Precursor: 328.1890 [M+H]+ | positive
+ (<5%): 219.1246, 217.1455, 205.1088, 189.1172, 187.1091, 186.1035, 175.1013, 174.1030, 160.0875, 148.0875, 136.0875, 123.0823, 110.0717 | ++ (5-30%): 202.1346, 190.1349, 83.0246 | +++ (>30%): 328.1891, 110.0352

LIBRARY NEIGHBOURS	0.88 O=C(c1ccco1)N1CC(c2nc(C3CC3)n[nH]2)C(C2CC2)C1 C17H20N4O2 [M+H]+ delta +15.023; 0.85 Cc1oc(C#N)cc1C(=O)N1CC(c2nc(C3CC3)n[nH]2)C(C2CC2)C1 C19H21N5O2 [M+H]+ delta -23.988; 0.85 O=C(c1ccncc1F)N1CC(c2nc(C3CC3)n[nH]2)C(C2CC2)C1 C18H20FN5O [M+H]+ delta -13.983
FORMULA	C16H21N7O
SMILES	Cn1ncc(C(=O)N2CC(c3nc(C4CC4)n[nH]3)C(C3CC3)C2)n1
INSTRUMENT	Bruker timsTOF Pro 2
COLLISION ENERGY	stepped 20/40/60 eV
CCS	177.6
